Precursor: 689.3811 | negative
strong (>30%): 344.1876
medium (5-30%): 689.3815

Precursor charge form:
[2M-H]-
What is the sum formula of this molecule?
C20H27NO4
Interpreted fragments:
344.1876 C20H26NO4-
Which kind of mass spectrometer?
Bruker timsTOF Pro 2
CE:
20 eV
CCS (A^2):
268.8
